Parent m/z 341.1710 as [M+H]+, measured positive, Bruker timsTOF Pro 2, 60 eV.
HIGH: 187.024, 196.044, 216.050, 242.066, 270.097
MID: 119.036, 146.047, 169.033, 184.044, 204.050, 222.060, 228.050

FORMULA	C15H19F3N6
SMILES	FC(F)(F)c1nc(N2CCCC2CN2CCCC2)c2nc[nH]c2n1
NAME	6-{2-[(pyrrolidin-1-yl)methyl]pyrrolidin-1-yl}-2-(trifluoromethyl)-9H-purine
